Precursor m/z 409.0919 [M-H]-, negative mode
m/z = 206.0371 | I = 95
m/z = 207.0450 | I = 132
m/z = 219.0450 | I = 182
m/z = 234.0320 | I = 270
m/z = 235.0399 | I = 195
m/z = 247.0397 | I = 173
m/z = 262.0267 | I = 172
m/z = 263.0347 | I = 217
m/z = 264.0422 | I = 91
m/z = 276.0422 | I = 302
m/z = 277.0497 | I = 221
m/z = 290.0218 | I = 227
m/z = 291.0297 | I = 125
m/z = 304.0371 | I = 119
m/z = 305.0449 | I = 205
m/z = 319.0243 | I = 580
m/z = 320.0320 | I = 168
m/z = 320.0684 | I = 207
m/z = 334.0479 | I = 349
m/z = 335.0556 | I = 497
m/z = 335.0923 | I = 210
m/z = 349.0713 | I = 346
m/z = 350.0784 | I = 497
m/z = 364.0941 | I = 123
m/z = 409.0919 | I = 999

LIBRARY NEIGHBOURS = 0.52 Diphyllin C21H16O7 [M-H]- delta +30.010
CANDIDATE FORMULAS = C15H21ClF2N4O3S (+0.2 ppm), C22H18O8 (-2.4 ppm), C13H25F2O8PS (+3.9 ppm), C10H15F5N6O6 (+4.5 ppm); 116 CHNOPSFCl formulas within 5 ppm
FORMULA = C22H18O8
RDBE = 14
CLASS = Lignans, neolignans and related compounds > Arylnaphthalene lignans
NP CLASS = Shikimates and Phenylpropanoids > Lignans
GROUPS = lactone, phenol, methoxy, benzene ring
SMILES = COc1cc(-c2c3c(c(O)c4cc5c(cc24)OCO5)COC3=O)cc(OC)c1OC
NAME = Dehydropodophyllotoxin
REPORTED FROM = Hernandia ovigera, Hernandia guianensis, Condea verticillata and others
INSTRUMENT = Orbitrap ID-X, MSn scans merged into one pseudo-MS2
COLLISION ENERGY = NCE 20/30/40/60 merged
